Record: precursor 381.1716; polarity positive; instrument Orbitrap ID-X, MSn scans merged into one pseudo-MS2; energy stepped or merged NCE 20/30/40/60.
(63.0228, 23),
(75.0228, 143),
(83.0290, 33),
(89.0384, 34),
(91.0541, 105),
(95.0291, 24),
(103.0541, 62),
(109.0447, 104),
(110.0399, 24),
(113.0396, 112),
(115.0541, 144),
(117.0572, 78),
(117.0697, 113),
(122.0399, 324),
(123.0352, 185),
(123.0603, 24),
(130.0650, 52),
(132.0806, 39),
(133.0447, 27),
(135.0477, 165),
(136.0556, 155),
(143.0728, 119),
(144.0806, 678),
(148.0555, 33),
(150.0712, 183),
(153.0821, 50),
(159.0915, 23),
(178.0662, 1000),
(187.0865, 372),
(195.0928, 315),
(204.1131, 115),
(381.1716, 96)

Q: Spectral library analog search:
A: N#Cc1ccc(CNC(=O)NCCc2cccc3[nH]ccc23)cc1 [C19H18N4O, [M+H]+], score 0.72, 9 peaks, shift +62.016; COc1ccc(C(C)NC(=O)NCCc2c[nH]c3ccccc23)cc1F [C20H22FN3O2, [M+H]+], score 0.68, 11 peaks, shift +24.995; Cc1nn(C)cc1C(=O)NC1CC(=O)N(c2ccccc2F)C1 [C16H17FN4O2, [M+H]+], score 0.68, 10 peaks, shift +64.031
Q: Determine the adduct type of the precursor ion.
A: [M+H]+
Q: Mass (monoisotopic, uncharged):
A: 380.1649
Q: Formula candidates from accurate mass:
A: C21H21FN4O2 (-1.4 ppm), C14H21FN10S (-3.2 ppm), C18H22F2N4O3 (-4.4 ppm), C9H24F3N8O3P (-4.7 ppm); 46 CHNOPSFCl formulas within 5 ppm
Q: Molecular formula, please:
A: C21H21FN4O2
Q: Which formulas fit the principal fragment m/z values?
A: 195.0928 C10H12FN2O+, 187.0865 C11H11N2O+, 178.0662 C10H9FNO+, 144.0806 C10H10N+, 122.0399 C7H5FN+
Q: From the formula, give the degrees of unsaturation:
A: 13
Q: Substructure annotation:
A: lactam; urea; benzene ring; indole; aryl fluoride
Q: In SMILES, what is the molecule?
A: O=C(NCCc1c[nH]c2ccccc12)NC1CC(=O)N(c2ccc(F)cc2)C1
